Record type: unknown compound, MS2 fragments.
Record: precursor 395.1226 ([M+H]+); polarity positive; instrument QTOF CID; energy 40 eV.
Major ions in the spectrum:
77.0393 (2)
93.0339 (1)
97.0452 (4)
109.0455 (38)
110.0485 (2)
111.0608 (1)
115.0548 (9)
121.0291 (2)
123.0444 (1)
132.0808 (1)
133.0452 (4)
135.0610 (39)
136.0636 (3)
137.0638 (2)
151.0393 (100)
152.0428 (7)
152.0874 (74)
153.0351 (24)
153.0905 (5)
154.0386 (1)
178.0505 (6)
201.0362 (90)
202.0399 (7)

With [M+H]+ as the ion type, we get M = 395.1226 - 1.0073 = 394.1153.
Within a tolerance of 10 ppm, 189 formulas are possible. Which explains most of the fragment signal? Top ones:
C16H18F4N2O5 +0.4 ppm, 100%
C12H17F3N8O2S +1.5 ppm, 100%
C19H17F3N2O4 +3.3 ppm, 98%
Tie-break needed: C19H17F3N2O4 = C16H18F4N2O5 on fragment coverage. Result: C19H17F3N2O4 (+3.3 ppm, RDBE 11).
With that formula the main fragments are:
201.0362 C9H7F2O3+, loss of C10H11FN2O
153.0351 C8H6FO2+, loss of C11H12F2N2O2
152.0874 C9H11FN+, loss of C10H7F2NO4
151.0393 C8H7O3+, loss of C11H11F3N2O
135.0610 C9H8F+, loss of C10H10F2N2O4
What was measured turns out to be O=C(NCc1cc2c(cc1OC(F)F)OCO2)NC1CC1c1cccc(F)c1, i.e. C19H17F3N2O4.
